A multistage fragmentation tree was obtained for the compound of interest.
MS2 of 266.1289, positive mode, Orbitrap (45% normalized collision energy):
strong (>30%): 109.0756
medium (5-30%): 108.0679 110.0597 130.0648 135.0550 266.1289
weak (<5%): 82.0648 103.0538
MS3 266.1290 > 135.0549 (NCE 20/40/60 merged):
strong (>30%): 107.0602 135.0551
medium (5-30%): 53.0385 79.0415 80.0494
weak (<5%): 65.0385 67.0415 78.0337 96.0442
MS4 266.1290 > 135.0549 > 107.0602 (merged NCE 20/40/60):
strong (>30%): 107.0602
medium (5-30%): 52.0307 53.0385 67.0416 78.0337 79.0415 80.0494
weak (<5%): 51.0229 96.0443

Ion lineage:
C16H16N3O+ -(C9H9N)-> C7H7N2O+ -(CO)-> C6H7N2+
adduct	[M+H]+
formula	C16H15N3O
smiles	Cc1ccncc1NC(=O)C(C)c1cccc(C#N)c1
